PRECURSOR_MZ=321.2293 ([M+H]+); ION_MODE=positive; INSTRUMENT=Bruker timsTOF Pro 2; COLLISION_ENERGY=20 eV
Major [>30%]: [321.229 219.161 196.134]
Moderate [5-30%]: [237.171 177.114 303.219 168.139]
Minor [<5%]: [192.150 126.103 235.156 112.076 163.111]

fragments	303.219 C17H27N4O+, 237.171 C12H21N4O+, 219.161 C12H19N4+, 196.134 C11H18NO2+, 192.150 C11H18N3+, 177.114 C9H13N4+, 168.139 C10H18NO+
formula	C17H28N4O2
rdbe	6
smiles	CC(C)n1cc(NC(=O)C2CCCN(C(=O)C(C)(C)C)C2)cn1
